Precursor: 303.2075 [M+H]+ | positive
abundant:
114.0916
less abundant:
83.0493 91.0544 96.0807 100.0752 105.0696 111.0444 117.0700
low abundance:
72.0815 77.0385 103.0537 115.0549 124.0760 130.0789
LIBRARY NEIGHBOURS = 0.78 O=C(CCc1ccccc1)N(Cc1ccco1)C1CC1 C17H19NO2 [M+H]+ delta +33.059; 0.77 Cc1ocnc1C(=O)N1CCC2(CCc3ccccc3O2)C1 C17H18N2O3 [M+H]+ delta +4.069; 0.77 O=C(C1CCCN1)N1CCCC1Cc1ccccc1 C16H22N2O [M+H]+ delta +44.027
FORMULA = C18H26N2O2
PRECURSOR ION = C18H27N2O2+
DIAGNOSTIC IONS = 91.0544 = benzyl/tropylium; 77.0385 = phenyl
GROUPS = amide, benzene ring
SMILES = CC1(C)CN(C(=O)CCCCC(=O)NC)C1c1ccccc1
INSTRUMENT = Bruker timsTOF Pro 2
COLLISION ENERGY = 60 eV
CCS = 175.5
